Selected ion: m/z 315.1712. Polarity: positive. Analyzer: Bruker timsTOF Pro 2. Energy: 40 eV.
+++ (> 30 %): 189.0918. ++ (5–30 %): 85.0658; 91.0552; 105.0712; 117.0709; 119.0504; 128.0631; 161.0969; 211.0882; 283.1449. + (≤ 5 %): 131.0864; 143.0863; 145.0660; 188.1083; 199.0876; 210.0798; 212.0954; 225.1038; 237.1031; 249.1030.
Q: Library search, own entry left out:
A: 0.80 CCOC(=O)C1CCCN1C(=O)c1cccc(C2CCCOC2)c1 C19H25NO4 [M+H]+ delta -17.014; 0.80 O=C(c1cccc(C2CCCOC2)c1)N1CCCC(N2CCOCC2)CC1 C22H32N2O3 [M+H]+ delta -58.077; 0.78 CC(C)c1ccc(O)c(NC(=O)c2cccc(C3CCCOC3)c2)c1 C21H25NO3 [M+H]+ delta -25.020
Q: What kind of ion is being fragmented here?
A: [M+H]+
Q: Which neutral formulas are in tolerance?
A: C10H24ClFN6O2 (+1.9 ppm), C18H22N2O3 (+2.8 ppm), C16H24F2N2S (+3.5 ppm), C13H22F4N2O2 (+6.9 ppm); 35 CHNOPSFCl formulas within 10 ppm
Q: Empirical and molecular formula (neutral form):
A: C18H22N2O3
Q: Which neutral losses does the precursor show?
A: CH4O (methanol) to 283.1449
Q: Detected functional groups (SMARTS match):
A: methoxy; benzene ring
Q: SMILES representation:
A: COC1(c2noc(-c3cccc(C4CCCOC4)c3)n2)CCC1
